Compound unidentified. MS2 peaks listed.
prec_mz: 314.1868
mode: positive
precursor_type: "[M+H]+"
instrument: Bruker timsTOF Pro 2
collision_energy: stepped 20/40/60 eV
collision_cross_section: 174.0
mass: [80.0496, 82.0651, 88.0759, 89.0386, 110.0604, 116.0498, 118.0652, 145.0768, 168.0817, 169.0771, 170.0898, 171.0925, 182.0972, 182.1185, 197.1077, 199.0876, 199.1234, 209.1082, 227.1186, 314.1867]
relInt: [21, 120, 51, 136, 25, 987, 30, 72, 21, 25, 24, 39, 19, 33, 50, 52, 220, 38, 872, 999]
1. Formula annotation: C18H23N3O2
2. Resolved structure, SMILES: N#Cc1ccccc1CN1CCC(C(=O)N2CCOCC2)CC1
